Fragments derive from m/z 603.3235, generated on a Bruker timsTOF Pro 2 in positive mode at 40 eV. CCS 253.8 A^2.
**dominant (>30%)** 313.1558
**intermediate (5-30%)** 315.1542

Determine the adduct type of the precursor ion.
[2M+Na]+
Molecular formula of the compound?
C13H26N2O3S
